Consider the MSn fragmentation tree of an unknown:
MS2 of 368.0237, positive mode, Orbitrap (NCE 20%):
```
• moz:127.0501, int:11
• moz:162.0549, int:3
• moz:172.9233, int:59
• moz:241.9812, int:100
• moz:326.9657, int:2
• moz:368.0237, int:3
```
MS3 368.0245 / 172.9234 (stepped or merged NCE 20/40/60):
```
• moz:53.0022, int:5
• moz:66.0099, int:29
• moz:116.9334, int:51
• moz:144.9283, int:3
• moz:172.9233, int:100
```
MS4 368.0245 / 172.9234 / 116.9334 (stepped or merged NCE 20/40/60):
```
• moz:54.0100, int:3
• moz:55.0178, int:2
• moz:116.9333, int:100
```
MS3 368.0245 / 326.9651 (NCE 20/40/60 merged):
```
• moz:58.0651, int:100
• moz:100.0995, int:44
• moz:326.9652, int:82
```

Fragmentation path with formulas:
C14H15BrN3O4+, minus C9H13N3O2 gives C5H2BrO2+, minus C2O2 gives C3H2Br+
C14H15BrN3O4+, minus H9O2 gives C14H6BrN3O2+
1. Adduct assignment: [M+H]+
2. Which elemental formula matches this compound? C14H14BrN3O4
3. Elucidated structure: COc1nccnc1OC1CCN(C(=O)c2ccc(Br)o2)C1
